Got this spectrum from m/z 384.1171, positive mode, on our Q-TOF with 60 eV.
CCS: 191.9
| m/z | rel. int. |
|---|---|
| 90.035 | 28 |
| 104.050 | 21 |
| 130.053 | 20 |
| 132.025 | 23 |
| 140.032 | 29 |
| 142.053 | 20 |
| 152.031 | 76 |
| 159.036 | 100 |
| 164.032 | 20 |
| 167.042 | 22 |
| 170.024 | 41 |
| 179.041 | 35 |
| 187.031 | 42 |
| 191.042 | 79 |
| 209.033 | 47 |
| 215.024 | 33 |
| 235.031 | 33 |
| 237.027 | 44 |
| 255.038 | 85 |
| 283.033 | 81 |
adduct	[M+H]+
formula	C17H16F3N3O4
name	1-{4-[(oxan-4-yl)carbamoyl]phenyl}-5-(trifluoromethyl)-1H-pyrazole-4-carboxylic acid
smiles	O=C(NC1CCOCC1)c1ccc(-n2ncc(C(=O)O)c2C(F)(F)F)cc1
